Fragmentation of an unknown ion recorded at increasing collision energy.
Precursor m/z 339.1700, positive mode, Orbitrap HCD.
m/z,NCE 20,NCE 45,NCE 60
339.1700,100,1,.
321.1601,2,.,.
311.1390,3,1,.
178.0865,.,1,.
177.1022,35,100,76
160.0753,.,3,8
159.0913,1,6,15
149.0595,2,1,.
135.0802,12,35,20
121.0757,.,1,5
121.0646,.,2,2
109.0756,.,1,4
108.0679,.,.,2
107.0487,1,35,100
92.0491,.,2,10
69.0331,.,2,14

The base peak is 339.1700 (C20H23N2O3+) when the collision energy is low and 107.0487 (C7H7O+) when it is high.
Q: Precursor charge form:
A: [M+H]+
Q: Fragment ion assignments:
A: 177.1022 C10H13N2O+; 159.0913 C10H11N2+; 135.0802 C9H11O+; 107.0487 C7H7O+; 92.0491 C6H6N+; 69.0331 C4H5O+
Q: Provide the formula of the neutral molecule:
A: C20H22N2O3
Q: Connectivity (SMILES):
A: CCOc1ccc(CC(=O)Nc2cccc(N3CCCC3=O)c2)cc1
